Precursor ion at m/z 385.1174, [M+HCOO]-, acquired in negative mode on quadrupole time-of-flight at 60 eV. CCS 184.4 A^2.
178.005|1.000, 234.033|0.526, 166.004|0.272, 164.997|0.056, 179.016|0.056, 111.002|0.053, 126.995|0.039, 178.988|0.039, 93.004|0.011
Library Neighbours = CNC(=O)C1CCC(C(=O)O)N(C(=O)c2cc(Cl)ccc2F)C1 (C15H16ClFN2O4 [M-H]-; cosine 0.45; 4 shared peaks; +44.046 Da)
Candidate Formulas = C16H21ClN2O4 (+0.6 ppm), C17H17ClN6 (-3.3 ppm), C10H22ClN6O3P (+3.7 ppm), C15H21F4O2P (-6.9 ppm), C13H25ClN2O4S (-9.3 ppm); 70 CHNOPSFCl formulas within 10 ppm
Formula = C16H21ClN2O4
Fragments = 234.033 C12H9ClNO2-; 178.005 C9H5ClNO-; 126.995 C6H4ClO-; 111.002 C6H4Cl-
Groups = amide, alcohol, methoxy, benzene ring, piperidine, aryl chloride
Smiles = CNC(=O)CC1(O)CCCN(C(=O)c2cc(Cl)ccc2OC)C1
Name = 2-[1-(5-chloro-2-methoxybenzoyl)-3-hydroxypiperidin-3-yl]-N-methylacetamide
